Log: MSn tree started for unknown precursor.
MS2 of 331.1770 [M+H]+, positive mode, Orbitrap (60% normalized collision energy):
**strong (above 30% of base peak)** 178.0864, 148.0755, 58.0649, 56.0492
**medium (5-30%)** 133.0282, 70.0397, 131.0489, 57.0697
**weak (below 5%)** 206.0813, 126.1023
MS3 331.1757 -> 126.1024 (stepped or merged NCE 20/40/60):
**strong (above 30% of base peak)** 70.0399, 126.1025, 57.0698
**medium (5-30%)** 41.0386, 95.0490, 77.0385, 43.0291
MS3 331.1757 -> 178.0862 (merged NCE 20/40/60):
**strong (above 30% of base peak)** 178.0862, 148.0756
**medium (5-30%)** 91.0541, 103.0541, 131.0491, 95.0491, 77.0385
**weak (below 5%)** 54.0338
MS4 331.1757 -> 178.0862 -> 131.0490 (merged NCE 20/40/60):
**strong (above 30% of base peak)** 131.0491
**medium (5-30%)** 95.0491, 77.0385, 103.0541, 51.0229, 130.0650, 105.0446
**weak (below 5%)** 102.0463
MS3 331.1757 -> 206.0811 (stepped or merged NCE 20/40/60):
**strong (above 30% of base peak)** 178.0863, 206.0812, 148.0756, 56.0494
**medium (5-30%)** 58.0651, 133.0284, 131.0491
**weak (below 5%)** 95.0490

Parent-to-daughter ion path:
C17H23N4O3+ -(C11H11NO3)-> C6H12N3+
C17H23N4O3+ -(C7H11N3O)-> C10H12NO2+ -(CH5NO)-> C9H7O+
C17H23N4O3+ -(C6H11N3)-> C11H12NO3+
Q: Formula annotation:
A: C17H22N4O3
Q: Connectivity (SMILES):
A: CC(C)Cn1ncnc1CN1CCOc2ccccc2C1C(=O)O
